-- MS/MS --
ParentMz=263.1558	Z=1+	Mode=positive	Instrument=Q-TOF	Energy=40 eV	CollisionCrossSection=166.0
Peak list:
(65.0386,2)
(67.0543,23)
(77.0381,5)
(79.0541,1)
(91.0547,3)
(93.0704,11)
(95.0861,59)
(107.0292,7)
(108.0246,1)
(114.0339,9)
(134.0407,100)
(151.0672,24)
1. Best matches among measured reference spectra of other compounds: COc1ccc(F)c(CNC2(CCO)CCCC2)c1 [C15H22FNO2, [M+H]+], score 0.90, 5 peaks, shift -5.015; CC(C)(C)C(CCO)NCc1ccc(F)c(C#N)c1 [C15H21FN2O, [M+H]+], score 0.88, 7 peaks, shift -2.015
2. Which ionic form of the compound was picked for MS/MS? [M+H]+
3. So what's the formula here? C15H19FN2O
4. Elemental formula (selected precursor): C15H20FN2O+
5. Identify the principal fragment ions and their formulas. 151.0672 C8H8FN2+; 134.0407 C8H5FN+; 95.0861 C7H11+; 93.0704 C7H9+; 67.0543 C5H7+
6. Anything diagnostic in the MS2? 91.0547 = benzyl/tropylium, 77.0381 = phenyl
7. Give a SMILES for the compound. C1(CO)CCCCC1NCc1ccc(F)c(C#N)c1
